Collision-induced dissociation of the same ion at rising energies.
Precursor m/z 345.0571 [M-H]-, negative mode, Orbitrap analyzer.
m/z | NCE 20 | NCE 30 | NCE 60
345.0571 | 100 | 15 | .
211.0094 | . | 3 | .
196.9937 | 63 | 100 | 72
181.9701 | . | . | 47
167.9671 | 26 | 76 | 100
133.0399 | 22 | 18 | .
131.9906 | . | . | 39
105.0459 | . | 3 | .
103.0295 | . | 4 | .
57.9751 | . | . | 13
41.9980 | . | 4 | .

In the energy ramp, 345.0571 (C16H14ClN4OS-) starts as the base peak and 167.9671 (C7H3ClNS-) ends as it.
1. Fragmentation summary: 196.9937 C8H6ClN2S-; 181.9701 C7H3ClN2S-; 167.9671 C7H3ClNS-; 131.9906 C7H2NS-
2. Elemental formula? C16H15ClN4OS
3. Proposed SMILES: CN(CC(=O)NCc1ccncc1)c1nc2c(Cl)cccc2s1
